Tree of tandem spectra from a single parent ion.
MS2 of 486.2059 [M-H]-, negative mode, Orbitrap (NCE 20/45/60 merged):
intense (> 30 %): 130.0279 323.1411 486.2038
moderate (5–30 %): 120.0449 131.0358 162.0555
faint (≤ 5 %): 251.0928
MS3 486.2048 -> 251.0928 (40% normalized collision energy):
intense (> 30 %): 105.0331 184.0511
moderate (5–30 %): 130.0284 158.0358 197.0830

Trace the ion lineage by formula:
C26H25FN7O2- -(C12H14FN3O)-> C14H11N4O-
formula: C26H26FN7O2
smiles: C=CC(=O)Nc1cccc(Oc2nc(Nc3ccc(N4CCN(C)CC4)c(F)c3)nc3[nH]ccc23)c1
name: Avitinib
